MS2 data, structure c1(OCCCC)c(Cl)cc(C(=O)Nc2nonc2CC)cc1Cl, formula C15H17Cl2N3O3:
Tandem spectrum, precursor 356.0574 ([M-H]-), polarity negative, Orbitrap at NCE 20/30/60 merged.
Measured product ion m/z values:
[41.9979, 32];[139.9659, 12];[159.9474, 62];
[175.9422, 12];[184.9425, 5];[187.9422, 50];
[213.9451, 4];[227.9481, 2];[243.9428, 100];
[285.0183, 5];[301.0130, 29];[356.0551, 11]
